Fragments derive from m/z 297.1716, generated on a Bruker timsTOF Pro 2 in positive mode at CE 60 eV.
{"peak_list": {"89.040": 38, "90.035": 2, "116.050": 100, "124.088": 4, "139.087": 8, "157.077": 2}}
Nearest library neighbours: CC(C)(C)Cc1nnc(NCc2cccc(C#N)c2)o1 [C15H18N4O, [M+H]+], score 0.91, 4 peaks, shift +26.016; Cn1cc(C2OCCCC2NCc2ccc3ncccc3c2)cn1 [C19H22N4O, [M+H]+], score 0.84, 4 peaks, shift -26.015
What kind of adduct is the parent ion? [M+H]+
Q: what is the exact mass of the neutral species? 296.1637
Formulas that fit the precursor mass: C17H20N4O (+2.1 ppm), C15H25N2O2P (-3.5 ppm), C17H28S2 (+3.6 ppm), C13H28O5S (-4.8 ppm); 20 CHNOPSFCl formulas within 10 ppm
Formula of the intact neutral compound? C17H20N4O
Q: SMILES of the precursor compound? Cc1nnc(C2CCCN(Cc3ccccc3C#N)C2C)o1
Identify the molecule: 2-{[(2S,3S)-2-methyl-3-(5-methyl-1,3,4-oxadiazol-2-yl)piperidin-1-yl]methyl}benzonitrile
